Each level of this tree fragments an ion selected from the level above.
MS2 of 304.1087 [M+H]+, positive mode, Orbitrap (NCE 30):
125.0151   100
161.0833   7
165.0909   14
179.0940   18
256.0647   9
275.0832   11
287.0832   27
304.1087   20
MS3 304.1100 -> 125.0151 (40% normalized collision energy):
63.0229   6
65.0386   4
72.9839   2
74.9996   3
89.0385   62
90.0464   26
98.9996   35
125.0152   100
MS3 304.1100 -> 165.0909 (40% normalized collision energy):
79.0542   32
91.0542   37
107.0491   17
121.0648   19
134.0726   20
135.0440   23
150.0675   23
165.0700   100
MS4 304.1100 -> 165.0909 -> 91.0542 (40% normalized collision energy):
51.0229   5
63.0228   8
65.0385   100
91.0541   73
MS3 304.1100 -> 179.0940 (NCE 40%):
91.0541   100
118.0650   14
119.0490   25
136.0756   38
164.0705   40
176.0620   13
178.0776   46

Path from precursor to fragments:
C17H19ClNO2+ -(C10H13NO2)-> C7H6Cl+
C17H19ClNO2+ -(C7H6ClN)-> C10H13O2+ -(C3H6O2)-> C7H7+
C17H19ClNO2+ -(C7H6Cl)-> C10H13NO2+
{"formula": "C17H18ClNO2", "smiles": "COc1cc2c(cc1OC)C(c1ccc(Cl)cc1)NCC2", "name": "1-(4-chlorophenyl)-6,7-dimethoxy-1,2,3,4-tetrahydroisoquinoline"}
